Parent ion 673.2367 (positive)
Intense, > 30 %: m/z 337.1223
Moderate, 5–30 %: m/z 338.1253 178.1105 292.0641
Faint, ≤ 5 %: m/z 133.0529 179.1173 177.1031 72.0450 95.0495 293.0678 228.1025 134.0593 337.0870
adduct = [2M+H]+
formula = C16H20N2O4S
name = 3-(2,5-dimethylfuran-3-sulfonamido)-N,N,4-trimethylbenzamide
smiles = C(=O)(c1ccc(C)c(NS(=O)(=O)c2cc(C)oc2C)c1)N(C)C
instrument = Bruker timsTOF Pro 2
collision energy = stepped 20/40/60 eV
ccs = 247.7
